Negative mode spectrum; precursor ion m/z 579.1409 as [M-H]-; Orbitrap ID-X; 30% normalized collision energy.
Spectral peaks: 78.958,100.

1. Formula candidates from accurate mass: C19H31F2N2O14P (+0.1 ppm), C23H26FN6O9P (-0.2 ppm), C37H20N6S (+2.0 ppm), C26H17F5N10O (-4.3 ppm); 421 CHNOPSFCl formulas within 5 ppm
2. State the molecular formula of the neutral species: C23H26FN6O9P
3. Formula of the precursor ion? C23H25FN6O9P-
4. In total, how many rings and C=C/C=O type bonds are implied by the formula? 14
5. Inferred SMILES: c1(Nc2cc(OC)c(OC)c(OC)c2)ncc(F)c(Nc2ccc3c(n2)N(COP(=O)(O)O)C(=O)C(C)(C)O3)n1
6. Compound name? Fostamatinib
